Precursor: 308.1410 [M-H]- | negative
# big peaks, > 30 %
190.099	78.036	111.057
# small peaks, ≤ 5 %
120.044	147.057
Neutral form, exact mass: 309.1477. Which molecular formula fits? C18H19N3O2. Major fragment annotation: 190.099 C10H12N3O-, 111.057 C5H7N2O-, 78.036 C5H4N-. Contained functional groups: amide; benzene ring; pyridine; pyrrolidine. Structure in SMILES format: O=C(NC1CCN(C(=O)Cc2ccccc2)C1)c1ccncc1. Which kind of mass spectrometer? Bruker timsTOF Pro 2. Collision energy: 40 eV. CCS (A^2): 180.3.
